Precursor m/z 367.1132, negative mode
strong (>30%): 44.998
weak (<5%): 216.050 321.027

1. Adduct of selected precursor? [M+HCOO]-
2. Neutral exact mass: 322.1154
3. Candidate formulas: C14H13F3N6 (-1.2 ppm), C8H21ClF2N6OS (-1.3 ppm), C13H23ClF4S (+1.5 ppm), C11H22F4N2S2 (-3.3 ppm); 31 CHNOPSFCl formulas within 5 ppm
4. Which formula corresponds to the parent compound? C14H13F3N6
5. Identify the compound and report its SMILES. CN(CCc1ccncc1)c1ccc2nnc(C(F)(F)F)n2n1
6. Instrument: Orbitrap ID-X
7. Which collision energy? NCE 15
